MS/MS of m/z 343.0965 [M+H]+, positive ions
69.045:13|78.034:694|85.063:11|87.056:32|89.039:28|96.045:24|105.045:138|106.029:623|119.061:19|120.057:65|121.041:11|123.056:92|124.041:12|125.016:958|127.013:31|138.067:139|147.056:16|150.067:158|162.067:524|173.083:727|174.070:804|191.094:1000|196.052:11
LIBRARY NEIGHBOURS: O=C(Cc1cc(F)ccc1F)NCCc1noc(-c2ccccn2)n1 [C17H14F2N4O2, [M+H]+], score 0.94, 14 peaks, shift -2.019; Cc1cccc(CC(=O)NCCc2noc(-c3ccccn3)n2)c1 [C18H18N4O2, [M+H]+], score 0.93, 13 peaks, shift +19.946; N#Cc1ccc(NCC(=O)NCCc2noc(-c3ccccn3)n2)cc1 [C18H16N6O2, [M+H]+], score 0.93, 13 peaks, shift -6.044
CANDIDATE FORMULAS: C10H20ClF4N2O2P (+1.5 ppm), C17H15ClN4O2 (+2.5 ppm), C23H10N4 (-3.9 ppm), C14H19Cl2F3N2 (+4.3 ppm); 102 CHNOPSFCl formulas within 10 ppm
FORMULA: C17H15ClN4O2
PRECURSOR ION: C17H16ClN4O2+
DIAGNOSTIC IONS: 125.016 = chlorobenzyl
SMILES: c1cccc(Cl)c1CC(=O)NCCc1noc(-c2ccccn2)n1
INSTRUMENT: Bruker timsTOF Pro 2
COLLISION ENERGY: 40 eV
CCS: 169.0
